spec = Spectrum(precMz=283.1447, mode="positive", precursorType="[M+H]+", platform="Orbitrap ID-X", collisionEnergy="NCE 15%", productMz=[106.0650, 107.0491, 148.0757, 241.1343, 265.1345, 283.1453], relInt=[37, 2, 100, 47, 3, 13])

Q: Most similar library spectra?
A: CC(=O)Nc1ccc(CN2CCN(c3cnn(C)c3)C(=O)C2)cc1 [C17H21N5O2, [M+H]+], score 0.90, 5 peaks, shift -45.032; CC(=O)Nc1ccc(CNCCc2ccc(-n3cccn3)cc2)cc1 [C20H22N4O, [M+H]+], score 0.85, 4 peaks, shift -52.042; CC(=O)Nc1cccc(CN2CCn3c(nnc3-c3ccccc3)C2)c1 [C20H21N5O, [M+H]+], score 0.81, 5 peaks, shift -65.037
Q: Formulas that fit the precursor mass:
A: C10H18N8S (-0.3 ppm), C17H18N2O2 (+2.1 ppm), C7H19FN8OS (-4.4 ppm); 13 CHNOPSFCl formulas within 5 ppm
Q: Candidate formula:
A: C17H18N2O2
Q: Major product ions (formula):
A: 241.1343 C15H17N2O+; 148.0757 C9H10NO+; 106.0650 C7H8N+
Q: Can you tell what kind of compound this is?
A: Diphenylmethanes
Q: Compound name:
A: 4',4''-Methylenebis(acetanilide)
Q: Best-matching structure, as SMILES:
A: CC(=O)Nc1ccc(Cc2ccc(NC(C)=O)cc2)cc1
